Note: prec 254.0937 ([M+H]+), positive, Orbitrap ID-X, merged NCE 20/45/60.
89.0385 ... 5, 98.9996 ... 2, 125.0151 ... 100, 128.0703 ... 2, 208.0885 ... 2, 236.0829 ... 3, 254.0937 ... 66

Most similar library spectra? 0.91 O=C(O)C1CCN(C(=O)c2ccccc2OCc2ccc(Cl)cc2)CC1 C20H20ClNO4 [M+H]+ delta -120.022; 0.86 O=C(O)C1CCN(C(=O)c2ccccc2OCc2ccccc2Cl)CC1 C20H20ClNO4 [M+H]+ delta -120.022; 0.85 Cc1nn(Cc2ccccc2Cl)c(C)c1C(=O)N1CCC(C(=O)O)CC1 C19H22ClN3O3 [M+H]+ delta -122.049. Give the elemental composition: C13H16ClNO2. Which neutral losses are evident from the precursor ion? H2O (water) to 236.0829. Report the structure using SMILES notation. O=C(O)C1CCCN(Cc2ccccc2Cl)C1.
